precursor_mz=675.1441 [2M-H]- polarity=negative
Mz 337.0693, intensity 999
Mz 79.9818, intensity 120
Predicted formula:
C15H18N2O3S2
Canonical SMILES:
O=S(N)(=O)CC1CCN(C(=O)c2cc3ccccc3s2)CC1
Instrument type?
Bruker timsTOF Pro 2
Energy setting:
20/40/60 eV combined
Collision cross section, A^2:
255.1
